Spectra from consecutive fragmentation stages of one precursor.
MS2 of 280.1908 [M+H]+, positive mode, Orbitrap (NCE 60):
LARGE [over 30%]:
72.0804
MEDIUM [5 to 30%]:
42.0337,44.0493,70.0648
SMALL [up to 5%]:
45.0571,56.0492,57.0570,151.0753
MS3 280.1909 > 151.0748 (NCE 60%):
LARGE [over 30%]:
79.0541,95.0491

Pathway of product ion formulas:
C16H26NO3+ -(C7H15NO)-> C9H11O2+
Formula	C16H25NO3
Smiles	CC(=O)Oc1cc(C(C)C)c(OCCN(C)C)cc1C
Name	Moxisylyte
